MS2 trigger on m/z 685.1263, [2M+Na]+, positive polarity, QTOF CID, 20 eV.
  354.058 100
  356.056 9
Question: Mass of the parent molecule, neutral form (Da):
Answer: 331.0678
Question: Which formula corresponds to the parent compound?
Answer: C17H14FNO3S
